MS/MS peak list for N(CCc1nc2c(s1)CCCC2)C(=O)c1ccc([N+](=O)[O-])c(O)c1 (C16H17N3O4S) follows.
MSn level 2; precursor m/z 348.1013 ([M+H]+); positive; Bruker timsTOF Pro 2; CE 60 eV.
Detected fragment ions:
Dominant [>30%]	166.0694 [C9H12NS+]; 138.0380 [C7H8NS+]
Intermediate [5-30%]	79.0547 [C6H7+]; 77.0391 [C6H5+]; 113.0428; 168.0656
Minor [<5%]	119.0135 [C7H3O2+]; 85.0110
CCS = 184.6
